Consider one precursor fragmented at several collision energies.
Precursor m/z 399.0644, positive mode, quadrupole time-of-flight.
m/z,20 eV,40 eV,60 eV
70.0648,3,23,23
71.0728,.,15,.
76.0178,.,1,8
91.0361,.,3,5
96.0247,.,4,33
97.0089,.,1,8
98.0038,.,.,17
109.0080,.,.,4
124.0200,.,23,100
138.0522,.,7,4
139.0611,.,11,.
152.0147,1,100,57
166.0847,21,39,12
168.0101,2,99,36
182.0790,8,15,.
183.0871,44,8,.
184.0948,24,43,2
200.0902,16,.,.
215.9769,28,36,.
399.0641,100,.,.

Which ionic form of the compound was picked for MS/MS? [M+H]+. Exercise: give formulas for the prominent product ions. 184.0948 C7H13F3NO+, 183.0871 C7H12F3NO+, 182.0790 C7H11F3NO+, 166.0847 C7H11F3N+, 71.0728 C4H9N+, 70.0648 C4H8N+. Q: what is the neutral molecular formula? C14H14F4N2O5S. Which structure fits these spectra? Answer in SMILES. CC1CN(S(=O)(=O)c2cc3oc(=O)[nH]c3cc2F)CC(CC(F)(F)F)O1. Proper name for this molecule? 5-fluoro-6-{[2-methyl-6-(2,2,2-trifluoroethyl)morpholin-4-yl]sulfonyl}-2,3-dihydro-1,3-benzoxazol-2-one.
